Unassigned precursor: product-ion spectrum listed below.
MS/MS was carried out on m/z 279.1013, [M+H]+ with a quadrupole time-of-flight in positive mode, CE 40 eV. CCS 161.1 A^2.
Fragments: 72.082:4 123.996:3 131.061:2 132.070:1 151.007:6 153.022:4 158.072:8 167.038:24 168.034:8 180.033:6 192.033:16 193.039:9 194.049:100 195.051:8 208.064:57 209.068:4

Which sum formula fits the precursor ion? C13H16ClN4O+. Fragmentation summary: 208.064 C10H11ClN3+; 194.049 C9H9ClN3+; 192.033 C9H7ClN3+; 180.033 C8H7ClN3+; 168.034 C7H7ClN3+; 167.038 C8H8ClN2+; 158.072 C9H8N3+; 151.007 C7H4ClN2+. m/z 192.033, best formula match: C9H7ClN3+. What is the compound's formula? C13H15ClN4O. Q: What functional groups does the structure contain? lactam; aniline nitrogen; nitrile; pyridine; piperazine; aryl chloride. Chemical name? 5-chloro-6-(4-ethyl-3-oxopiperazin-1-yl)-2-methylpyridine-3-carbonitrile. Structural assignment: CCN1CCN(c2nc(C)c(C#N)cc2Cl)CC1=O.
